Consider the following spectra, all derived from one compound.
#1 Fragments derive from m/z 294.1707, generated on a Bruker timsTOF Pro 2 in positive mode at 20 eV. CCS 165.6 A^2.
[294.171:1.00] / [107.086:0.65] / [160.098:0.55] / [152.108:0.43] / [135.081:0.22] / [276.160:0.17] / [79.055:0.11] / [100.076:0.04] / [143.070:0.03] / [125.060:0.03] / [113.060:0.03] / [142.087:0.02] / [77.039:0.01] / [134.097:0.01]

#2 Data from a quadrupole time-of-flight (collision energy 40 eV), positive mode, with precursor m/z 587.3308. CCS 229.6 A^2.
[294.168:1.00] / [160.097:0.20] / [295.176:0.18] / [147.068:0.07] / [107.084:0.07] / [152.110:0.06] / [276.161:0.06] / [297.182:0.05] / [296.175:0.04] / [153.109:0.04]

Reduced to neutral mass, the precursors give 293.1634 from 294.1707 as [M+H]+, 293.1618 from 587.3308 as [2M+H]+.
Which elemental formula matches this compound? C16H23NO4. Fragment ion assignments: from the [M+H]+ precursor, 276.160 C16H22NO3+, 160.098 C7H14NO3+, 152.108 C9H14NO+, 135.081 C9H11O+, 107.086 C8H11+. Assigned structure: O=C(O)CC1(NC(=O)C2CC3C=CC2CC3)CCOCC1. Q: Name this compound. rac-2-{4-[(1R,2R,4R)-bicyclo[2.2.2]oct-5-ene-2-amido]oxan-4-yl}acetic acid.
